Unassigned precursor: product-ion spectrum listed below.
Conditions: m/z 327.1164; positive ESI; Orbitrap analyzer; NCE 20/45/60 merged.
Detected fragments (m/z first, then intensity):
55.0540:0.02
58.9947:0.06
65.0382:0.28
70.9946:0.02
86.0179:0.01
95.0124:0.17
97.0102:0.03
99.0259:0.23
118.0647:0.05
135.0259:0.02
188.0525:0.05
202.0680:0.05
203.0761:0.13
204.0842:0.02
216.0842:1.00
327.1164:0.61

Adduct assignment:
[M+H]+
neutral_monoisotopic_mass:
326.1089
Precursor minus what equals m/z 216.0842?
C5H5NO2
Best-fit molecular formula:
C18H18N2O2S
Structure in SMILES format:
Cc1cccc(-c2nc(C)c(CCNC(=O)c3ccco3)s2)c1
